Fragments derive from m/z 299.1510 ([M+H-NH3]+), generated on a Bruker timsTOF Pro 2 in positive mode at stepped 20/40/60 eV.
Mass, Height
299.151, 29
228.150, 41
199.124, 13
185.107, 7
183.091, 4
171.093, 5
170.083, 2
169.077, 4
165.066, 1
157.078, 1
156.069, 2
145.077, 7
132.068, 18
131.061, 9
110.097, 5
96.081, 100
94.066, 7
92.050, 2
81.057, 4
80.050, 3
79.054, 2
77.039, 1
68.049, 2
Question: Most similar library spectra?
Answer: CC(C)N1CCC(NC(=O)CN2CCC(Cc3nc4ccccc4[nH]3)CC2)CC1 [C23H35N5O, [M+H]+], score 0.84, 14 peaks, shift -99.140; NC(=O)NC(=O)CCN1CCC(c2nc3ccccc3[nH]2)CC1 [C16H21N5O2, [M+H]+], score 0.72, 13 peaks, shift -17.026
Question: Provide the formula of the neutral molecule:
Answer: C16H21N5O2
Question: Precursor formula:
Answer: C16H19N4O2+
Question: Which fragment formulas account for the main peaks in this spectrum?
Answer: 228.150 C14H18N3+, 132.068 C8H8N2+, 96.081 C6H10N+
Question: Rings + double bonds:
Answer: 9
Question: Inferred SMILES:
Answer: NC(=O)NC(=O)CN1CCC(Cc2nc3ccccc3[nH]2)CC1
Question: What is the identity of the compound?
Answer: (2-{4-[(1H-1,3-benzodiazol-2-yl)methyl]piperidin-1-yl}acetyl)urea
